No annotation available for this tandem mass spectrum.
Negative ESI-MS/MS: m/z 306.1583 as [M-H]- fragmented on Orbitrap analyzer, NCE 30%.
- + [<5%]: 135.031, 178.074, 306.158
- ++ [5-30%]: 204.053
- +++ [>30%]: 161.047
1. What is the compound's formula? C14H21N5O3
2. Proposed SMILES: CC(C)CC(C)OC(=O)NC(C)c1nnc2c(=O)[nH]ccn12
